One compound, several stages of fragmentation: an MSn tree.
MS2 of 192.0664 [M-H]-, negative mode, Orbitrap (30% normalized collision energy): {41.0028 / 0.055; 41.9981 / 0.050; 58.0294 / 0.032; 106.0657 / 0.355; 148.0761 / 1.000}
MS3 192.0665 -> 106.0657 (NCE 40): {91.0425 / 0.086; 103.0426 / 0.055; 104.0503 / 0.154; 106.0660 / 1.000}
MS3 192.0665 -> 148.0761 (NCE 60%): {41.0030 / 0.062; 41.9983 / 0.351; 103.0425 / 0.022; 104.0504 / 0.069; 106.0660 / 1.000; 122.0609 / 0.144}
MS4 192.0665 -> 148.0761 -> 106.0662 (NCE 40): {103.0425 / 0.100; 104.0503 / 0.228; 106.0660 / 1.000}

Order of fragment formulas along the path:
C10H10NO3- -(C3H2O3)-> C7H8N-
C10H10NO3- -(CO2)-> C9H10NO- -(C2H2O)-> C7H8N-
Q: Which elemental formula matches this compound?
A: C10H11NO3
Q: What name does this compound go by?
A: 5-acetamido-2-methylbenzoic acid
Q: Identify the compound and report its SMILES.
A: CC(=O)Nc1ccc(C)c(C(=O)O)c1
